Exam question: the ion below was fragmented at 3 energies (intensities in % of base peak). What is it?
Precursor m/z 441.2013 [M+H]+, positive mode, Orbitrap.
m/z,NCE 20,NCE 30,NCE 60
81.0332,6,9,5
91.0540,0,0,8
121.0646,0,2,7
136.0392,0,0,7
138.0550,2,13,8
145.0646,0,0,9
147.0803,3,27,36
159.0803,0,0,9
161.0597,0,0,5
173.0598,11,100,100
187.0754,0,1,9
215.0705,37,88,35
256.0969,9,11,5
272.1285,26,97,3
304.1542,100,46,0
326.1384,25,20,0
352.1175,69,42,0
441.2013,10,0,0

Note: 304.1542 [C17H22NO4+] is the top peak at low CE, replaced by 173.0598 [C11H9O2+] once the energy is high.
{"fragments": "352.1175 C20H18NO5+; 326.1384 C19H20NO4+; 304.1542 C17H22NO4+; 272.1285 C16H18NO3+; 256.0969 C15H14NO3+; 215.0705 C13H11O3+; 173.0598 C11H9O2+; 147.0803 C10H11O+", "formula": "C24H28N2O6", "name": "1-(2H-1,3-BENZODIOXOL-5-YL)-2-(4-METHOXYPHENYL)-N-(3-METHOXYPROPYL)-6-OXOPIPERIDINE-3-CARBOXAMIDE", "smiles": "COCCCNC(=O)C1CCC(=O)N(c2ccc3c(c2)OCO3)C1c1ccc(OC)cc1"}
